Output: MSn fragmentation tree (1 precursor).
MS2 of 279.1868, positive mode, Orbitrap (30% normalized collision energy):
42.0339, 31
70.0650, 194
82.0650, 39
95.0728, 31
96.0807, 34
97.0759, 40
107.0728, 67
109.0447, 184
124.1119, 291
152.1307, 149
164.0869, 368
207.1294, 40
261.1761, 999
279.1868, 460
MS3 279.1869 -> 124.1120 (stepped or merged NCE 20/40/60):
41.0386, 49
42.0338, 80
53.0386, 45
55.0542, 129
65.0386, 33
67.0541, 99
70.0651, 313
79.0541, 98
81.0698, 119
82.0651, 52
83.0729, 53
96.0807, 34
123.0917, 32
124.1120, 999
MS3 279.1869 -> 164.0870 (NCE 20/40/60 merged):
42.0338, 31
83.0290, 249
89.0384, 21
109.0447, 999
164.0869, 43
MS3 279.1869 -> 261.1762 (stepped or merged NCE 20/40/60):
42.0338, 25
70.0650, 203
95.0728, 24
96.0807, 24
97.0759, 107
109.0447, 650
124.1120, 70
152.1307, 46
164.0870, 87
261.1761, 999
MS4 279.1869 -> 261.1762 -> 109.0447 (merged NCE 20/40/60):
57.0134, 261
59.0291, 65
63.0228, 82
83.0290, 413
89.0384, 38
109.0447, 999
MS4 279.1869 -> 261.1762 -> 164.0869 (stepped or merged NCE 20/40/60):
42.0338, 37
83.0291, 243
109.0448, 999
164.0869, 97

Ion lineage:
C16H24FN2O+ -(C8H10FNO)-> C8H14N+
C16H24FN2O+ -(C6H13NO)-> C10H11FN+
C16H24FN2O+ -(H2O)-> C16H22FN2+ -(C9H16N2)-> C7H6F+
C16H24FN2O+ -(H2O)-> C16H22FN2+ -(C6H11N)-> C10H11FN+
Q: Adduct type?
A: [M+H]+
Q: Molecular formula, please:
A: C16H23FN2O
Q: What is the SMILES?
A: OC(CN1CCN(Cc2ccccc2F)CC1)C1CC1
